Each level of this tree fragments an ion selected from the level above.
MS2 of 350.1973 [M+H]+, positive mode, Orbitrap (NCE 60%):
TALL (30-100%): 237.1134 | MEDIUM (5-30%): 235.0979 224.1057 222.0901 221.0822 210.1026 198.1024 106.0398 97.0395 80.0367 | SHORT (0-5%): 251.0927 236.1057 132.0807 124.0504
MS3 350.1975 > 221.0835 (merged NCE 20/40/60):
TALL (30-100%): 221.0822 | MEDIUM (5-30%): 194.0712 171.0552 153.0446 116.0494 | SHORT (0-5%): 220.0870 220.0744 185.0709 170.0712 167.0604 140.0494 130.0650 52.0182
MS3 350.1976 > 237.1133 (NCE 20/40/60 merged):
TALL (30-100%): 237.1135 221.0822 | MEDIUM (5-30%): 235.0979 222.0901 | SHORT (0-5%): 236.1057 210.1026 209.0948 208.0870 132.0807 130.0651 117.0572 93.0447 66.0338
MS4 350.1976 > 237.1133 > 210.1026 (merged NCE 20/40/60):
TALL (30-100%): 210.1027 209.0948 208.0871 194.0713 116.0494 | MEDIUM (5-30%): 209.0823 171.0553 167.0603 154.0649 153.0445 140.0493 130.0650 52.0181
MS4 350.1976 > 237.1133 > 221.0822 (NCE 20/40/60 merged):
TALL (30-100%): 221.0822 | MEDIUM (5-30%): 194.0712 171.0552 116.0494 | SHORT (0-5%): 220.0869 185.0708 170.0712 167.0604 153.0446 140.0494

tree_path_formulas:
C20H24N5O+ -(C6H11NO)-> C14H13N4+ -(CHN)-> C13H12N3+
C20H24N5O+ -(C6H11NO)-> C14H13N4+ -(CH4)-> C13H9N4+
Which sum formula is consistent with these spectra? C20H23N5O
Top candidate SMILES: Cc1ccc(-c2nc3cnccn3c2NCCC(=O)NCC2CC2)cc1
Proposed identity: N-(CYCLOPROPYLMETHYL)-3-{[2-(4-METHYLPHENYL)IMIDAZO[1,2-A]PYRAZIN-3-YL]AMINO}PROPANAMIDE
